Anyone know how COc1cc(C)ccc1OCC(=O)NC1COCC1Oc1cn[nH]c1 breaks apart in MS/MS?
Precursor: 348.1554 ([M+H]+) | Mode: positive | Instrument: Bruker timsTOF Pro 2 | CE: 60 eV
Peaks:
77.0386 [7.8]
78.0461 [6.5]
91.0544 [22.2]
95.0491 [9.6]
106.0415 [6.6]
111.0555 [5.2]
123.0445 [24.8]
123.0808 [5.7]
135.0449 [60.9]
136.0526 [100.0]
138.0684 [7.8]
151.0759 [5.2]
CCS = 177.0
